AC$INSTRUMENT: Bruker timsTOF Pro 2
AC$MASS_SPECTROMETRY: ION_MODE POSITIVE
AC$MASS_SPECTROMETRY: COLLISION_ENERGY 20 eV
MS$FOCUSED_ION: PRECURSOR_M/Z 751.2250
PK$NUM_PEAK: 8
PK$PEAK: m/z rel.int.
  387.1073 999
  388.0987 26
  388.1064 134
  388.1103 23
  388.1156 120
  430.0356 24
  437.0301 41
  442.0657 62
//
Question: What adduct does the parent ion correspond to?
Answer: [2M+Na]+
Question: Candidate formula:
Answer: C19H16N4O4
Question: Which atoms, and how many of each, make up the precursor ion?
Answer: C38H32N8NaO8+
